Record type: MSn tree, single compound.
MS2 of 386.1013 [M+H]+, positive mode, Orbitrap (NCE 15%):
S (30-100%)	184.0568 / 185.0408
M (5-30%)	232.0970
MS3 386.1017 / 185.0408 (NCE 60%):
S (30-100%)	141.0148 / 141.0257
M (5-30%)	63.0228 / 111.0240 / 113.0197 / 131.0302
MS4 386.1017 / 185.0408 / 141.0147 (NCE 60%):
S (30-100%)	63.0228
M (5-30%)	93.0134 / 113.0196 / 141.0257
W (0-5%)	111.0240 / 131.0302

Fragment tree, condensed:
C18H16F4NO4+, minus C9H9F2NO2 gives C9H7F2O2+, minus C2H4O gives C7H3F2O+
formula	C18H15F4NO4
smiles	O=C(NCCOCCOC(=O)c1ccc(F)c(F)c1)c1ccc(F)c(F)c1
